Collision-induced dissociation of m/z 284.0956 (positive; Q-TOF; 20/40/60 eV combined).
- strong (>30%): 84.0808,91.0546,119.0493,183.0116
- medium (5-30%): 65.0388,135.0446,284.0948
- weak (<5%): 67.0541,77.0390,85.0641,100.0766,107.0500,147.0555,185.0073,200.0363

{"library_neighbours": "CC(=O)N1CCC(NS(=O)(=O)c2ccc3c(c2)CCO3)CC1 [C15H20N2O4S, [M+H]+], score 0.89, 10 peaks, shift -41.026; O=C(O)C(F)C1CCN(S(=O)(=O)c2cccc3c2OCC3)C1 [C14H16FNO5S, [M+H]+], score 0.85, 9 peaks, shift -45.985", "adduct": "[M+H]+", "candidate_formulas": "C13H17NO4S (+1.7 ppm), C14H13N5S (-3.0 ppm), C10H15F2NO6 (+5.6 ppm), C11H20ClFNO2P (-7.4 ppm), C9H10F5N5 (+9.5 ppm); 26 CHNOPSFCl formulas within 10 ppm", "formula": "C13H17NO4S", "groups": "sulfonamide; benzene ring", "smiles": "C1Cc2cc(S(=O)(=O)NCC3CCCO3)ccc2O1"}
